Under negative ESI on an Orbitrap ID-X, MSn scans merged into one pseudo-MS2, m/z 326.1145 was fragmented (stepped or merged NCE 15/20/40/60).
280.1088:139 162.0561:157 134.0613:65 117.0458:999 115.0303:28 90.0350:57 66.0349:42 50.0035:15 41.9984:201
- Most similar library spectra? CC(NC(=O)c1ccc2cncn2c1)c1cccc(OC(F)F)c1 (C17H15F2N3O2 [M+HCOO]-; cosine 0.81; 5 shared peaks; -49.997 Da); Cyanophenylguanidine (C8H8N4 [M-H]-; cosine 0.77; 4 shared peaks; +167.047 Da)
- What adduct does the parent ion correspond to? [M+HCOO]-
- Formula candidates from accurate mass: C8H16F5N3O2 (+0.1 ppm), C16H15N3O2 (-0.5 ppm), C7H17FN7O2P (-0.9 ppm), C13H19ClF3N (+1.7 ppm), C10H21Cl2N5 (-3.9 ppm); 12 CHNOPSFCl formulas within 5 ppm
- Assigned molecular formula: C16H15N3O2
- Determine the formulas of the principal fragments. 280.1088 C16H14N3O2-, 162.0561 C9H8NO2-, 134.0613 C8H8NO-, 117.0458 C7H5N2-, 41.9984 CNO-
- Moieties: alcohol; nitrile; urea; benzene ring
- What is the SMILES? N#Cc1ccc(NC(=O)NCC(O)c2ccccc2)cc1
